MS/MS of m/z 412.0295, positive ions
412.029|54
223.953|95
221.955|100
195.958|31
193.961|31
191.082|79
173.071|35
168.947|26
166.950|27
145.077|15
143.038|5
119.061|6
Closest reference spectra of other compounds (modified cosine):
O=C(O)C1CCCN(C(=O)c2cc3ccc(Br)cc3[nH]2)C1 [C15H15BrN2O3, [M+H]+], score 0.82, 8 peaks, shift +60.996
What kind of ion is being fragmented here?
[M+H]+
What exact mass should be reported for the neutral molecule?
411.0219
State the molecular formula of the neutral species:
C19H14BrN3O3
Main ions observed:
221.955 C9H5BrNO+, 191.082 C10H11N2O2+, 173.071 C10H9N2O+
Which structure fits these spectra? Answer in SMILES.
Cc1cccn2c(=O)cc(COC(=O)c3cc4cc(Br)ccc4[nH]3)nc12
Instrument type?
Bruker timsTOF Pro 2
Which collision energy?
20/40/60 eV combined
Collision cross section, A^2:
192.5
